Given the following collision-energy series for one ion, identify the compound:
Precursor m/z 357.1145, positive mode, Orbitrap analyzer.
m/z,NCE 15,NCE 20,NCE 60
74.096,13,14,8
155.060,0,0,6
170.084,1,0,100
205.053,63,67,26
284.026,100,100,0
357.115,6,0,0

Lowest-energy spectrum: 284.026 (C11H11ClN3O2S+) on top. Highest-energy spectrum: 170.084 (C11H10N2+) on top.
ADDUCT: [M+H]+
FRAGMENTS: 284.026 C11H11ClN3O2S+, 205.053 C11H10ClN2+, 170.084 C11H10N2+, 74.096 C4H12N+
FORMULA: C15H21ClN4O2S
SMILES: CCN(CC)S(=O)(=O)NC(c1ccc(Cl)cc1)c1nccn1C
